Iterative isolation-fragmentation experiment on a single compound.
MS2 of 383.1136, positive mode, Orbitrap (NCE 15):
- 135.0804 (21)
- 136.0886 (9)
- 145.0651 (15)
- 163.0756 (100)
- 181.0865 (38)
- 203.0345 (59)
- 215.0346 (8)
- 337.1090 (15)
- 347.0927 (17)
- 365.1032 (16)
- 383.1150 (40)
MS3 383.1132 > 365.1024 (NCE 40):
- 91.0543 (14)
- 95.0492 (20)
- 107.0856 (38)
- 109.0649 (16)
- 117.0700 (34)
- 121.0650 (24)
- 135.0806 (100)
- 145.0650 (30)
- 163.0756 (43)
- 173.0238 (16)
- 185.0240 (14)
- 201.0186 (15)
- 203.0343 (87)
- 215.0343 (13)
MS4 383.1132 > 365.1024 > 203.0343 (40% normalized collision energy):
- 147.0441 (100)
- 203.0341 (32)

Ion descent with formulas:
C21H19O7+ -(H2O)-> C21H17O6+ -(C10H10O2)-> C11H7O4+
ADDUCT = [M+H]+
FORMULA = C21H18O7
CLASS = Phenylpropanoids and polyketides > Coumarins and derivatives > Furanocoumarins
SMILES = CC1=CC(CC2(C)OC2COc2c3occc3cc3ccc(=O)oc23)OC1=O
NAME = 2',3'-Epoxyindicolactone
